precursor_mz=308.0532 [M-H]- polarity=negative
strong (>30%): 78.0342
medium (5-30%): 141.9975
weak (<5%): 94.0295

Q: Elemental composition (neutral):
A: C13H15N3O2S2
Q: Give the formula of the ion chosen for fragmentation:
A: C13H14N3O2S2-
Q: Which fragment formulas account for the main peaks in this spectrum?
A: 141.9975 C5H4NO2S-; 78.0342 C5H4N-
Q: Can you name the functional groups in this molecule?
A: sulfonamide; pyridine; thiazole
Q: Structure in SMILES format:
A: O=S(=O)(Nc1nc2c(s1)CCCCC2)c1cccnc1
Q: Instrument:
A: Bruker timsTOF Pro 2
Q: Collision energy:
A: 60 eV
Q: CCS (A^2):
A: 181.4
